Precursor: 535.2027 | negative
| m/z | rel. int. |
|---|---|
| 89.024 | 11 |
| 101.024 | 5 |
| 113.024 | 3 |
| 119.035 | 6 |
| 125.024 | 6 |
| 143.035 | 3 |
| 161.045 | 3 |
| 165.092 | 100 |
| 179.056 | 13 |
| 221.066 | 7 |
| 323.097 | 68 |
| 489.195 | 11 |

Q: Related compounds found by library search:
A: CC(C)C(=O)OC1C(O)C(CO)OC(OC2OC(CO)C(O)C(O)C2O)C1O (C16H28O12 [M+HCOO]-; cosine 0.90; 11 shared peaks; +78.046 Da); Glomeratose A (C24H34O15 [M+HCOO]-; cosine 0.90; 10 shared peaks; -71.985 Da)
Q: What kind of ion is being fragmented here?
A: [M+HCOO]-
Q: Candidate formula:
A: C22H34O12
Q: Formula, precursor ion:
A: C23H35O14-
Q: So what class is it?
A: Organooxygen compounds / Carbohydrates and carbohydrate conjugates
Q: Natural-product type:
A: Terpenoids; Monoterpenoids
Q: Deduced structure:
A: C1=CCC(C)(C)C(C(=O)OC2OC(COC3OC(CO)C(O)C(O)C3O)C(O)C(O)C2O)=C1C
Q: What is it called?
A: jasminoside R
Q: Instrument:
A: Orbitrap ID-X
Q: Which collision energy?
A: NCE 20%
